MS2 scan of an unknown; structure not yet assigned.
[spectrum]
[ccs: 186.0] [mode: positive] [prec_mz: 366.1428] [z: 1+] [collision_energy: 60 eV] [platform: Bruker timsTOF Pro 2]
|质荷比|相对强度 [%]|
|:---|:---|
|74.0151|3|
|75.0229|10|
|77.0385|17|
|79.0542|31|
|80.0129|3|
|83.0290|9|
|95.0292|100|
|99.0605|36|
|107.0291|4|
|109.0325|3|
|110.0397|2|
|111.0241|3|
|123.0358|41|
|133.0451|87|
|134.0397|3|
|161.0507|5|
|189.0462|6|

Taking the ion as [M+H]+, the neutral mass is 366.1428 - 1.0073 = 365.1355 Da.
Formula: C18H18F3N3O2, +1.1 ppm, RDBE 10 (one of 88 candidates at 10 ppm).
Proposed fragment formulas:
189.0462 C10H6FN2O+, loss of C8H13F2NO
99.0605 C6H8F+, loss of C12H11F2N3O2
95.0292 C6H4F+, loss of C12H15F2N3O2
83.0290 C5H4F+, loss of C13H15F2N3O2
79.0542 C6H7+, loss of C12H12F3N3O2
77.0385 C6H5+, loss of C12H14F3N3O2; phenyl
75.0229 C6H3+, loss of C12H16F3N3O2
What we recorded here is N-(4,4-difluorocyclohexyl)-1-(2-fluorophenyl)-N-methyl-6-oxo-1,6-dihydropyridazine-3-carboxamide, with formula C18H18F3N3O2 and SMILES CN(C(=O)c1ccc(=O)n(-c2ccccc2F)n1)C1CCC(F)(F)CC1.
Positional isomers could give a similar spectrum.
